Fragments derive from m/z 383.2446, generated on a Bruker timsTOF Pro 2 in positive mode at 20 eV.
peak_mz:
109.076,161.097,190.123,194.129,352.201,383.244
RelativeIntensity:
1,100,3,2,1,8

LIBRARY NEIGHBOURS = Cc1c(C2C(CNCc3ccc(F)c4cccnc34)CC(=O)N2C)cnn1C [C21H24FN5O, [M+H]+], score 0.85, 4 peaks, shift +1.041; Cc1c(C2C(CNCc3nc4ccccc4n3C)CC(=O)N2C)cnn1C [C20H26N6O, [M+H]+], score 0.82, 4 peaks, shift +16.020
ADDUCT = [M+H]+
FORMULA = C22H30N4O2
FRAGMENTS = 190.123 C12H16NO+; 161.097 C11H13O+
SMILES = Cc1c(C2C(CNCc3cccc4c3OC(C)(C)C4)CC(=O)N2C)cnn1C
